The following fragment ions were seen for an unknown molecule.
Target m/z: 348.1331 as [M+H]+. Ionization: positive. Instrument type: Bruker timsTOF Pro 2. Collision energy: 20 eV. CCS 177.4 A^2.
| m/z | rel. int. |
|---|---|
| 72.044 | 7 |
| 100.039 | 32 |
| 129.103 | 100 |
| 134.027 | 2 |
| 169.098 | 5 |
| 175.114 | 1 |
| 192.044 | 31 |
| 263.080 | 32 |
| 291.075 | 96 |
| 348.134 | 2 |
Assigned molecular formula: C15H17F4N3O2
What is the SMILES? CN(CC(=O)NC1CC1)C(=O)CNc1ccc(F)c(C(F)(F)F)c1
